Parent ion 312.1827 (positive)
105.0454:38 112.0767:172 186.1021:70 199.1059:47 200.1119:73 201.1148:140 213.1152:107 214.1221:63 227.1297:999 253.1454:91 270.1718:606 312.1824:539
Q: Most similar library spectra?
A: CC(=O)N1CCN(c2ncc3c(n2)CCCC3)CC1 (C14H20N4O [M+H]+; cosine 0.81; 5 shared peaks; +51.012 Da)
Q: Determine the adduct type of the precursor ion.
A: [M+H]+
Q: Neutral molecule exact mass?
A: 311.1746
Q: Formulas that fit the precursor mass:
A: C17H21N5O (+2.6 ppm), C16H25NO5 (+6.9 ppm), C13H27ClFN3O2 (-6.9 ppm), C14H27F2NO2S (+7.6 ppm); 20 CHNOPSFCl formulas within 10 ppm
Q: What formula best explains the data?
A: C17H21N5O
Q: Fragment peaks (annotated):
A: 270.1718 C15H20N5+, 227.1297 C13H15N4+, 112.0767 C6H10NO+
Q: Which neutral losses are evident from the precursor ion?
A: C2H2O (ketene) to 270.1718
Q: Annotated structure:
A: CCc1cc(N2CCN(C(C)=O)CC2)nc(-c2ccncc2)n1
Q: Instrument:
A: Bruker timsTOF Pro 2
Q: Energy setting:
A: 40 eV
Q: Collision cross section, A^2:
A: 185.5
